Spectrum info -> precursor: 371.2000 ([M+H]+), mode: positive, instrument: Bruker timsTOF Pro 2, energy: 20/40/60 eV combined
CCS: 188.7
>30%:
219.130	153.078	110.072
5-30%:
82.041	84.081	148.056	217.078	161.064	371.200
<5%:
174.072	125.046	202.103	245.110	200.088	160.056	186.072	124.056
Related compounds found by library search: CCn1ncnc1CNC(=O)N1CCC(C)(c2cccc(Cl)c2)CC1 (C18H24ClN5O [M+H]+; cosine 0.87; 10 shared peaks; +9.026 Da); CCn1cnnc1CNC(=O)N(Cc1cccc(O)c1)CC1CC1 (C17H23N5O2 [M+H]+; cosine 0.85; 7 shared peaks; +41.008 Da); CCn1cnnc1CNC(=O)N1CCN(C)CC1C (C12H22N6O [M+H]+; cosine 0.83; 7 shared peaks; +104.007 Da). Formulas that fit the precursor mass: C19H23FN6O (+2.7 ppm), C15H32Cl2N4O2 (+6.7 ppm), C16H33ClFN2O2P (-6.7 ppm); 58 CHNOPSFCl formulas within 10 ppm. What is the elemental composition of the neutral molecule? C19H23FN6O. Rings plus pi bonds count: 11. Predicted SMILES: CCn1ncnc1CNC(=O)N1CCC(c2c[nH]c3ccc(F)cc23)CC1.
